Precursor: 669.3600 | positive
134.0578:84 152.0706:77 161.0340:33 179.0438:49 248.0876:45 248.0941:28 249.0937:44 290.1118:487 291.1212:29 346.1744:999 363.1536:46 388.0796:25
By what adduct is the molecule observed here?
[2M+Na]+
neutral_monoisotopic_mass:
323.1845
Neutral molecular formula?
C16H25N3O4
Best-matching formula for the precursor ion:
C32H50N6NaO8+
Note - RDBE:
6
Tentative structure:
CC(C)(C)c1noc(CCCC(=O)N2CCCC2CC(=O)O)n1
MS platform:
Bruker timsTOF Pro 2
CE:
60 eV
Collision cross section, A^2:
244.4
